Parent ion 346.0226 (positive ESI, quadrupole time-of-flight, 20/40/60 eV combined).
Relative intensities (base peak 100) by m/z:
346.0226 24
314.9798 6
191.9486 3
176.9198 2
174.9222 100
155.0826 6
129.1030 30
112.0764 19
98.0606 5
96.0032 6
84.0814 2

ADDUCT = [M+H]+
FORMULA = C12H16BrN3O2S
SMILES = CN1CC(NC(=O)NCc2ccsc2Br)CCC1=O
